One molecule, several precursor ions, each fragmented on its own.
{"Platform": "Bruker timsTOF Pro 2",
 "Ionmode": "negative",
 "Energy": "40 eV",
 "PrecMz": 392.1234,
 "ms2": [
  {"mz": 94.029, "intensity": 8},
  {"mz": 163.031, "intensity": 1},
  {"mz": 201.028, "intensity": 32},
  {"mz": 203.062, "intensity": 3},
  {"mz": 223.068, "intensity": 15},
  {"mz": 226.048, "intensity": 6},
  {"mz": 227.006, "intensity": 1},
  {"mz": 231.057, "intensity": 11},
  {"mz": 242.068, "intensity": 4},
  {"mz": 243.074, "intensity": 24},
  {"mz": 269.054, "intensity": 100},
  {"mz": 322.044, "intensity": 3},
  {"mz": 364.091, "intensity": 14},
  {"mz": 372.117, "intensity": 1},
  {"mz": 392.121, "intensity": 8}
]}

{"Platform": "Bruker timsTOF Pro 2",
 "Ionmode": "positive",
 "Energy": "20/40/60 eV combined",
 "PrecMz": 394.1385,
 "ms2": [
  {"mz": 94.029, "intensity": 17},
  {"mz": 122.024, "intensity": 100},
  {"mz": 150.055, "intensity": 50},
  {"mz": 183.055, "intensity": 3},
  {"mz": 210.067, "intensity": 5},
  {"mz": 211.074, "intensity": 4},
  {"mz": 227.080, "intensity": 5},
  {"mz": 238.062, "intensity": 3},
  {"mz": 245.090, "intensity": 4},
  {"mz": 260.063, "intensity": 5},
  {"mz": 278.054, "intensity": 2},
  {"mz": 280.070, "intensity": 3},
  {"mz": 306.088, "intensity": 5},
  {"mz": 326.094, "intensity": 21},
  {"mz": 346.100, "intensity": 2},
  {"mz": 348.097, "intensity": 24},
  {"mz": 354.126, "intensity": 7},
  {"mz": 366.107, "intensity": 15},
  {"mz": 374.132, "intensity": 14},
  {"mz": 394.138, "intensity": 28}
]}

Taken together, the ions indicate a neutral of 393.1307 from 392.1234 as [M-H]-; 393.1312 from 394.1385 as [M+H]+.
Formula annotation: C19H18F3N3O3. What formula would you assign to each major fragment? from the [M-H]- precursor, 364.091 C17H13F3N3O3-; 269.054 C12H8F3N2O2-; 243.074 C14H9F2N2-; 231.057 C12H8FN2O2-; 223.068 C11H9F2N2O-. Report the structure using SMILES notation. CCOc1ncccc1C(=O)Nc1ccc(NC(=O)C2CC2)cc1C(F)(F)F.
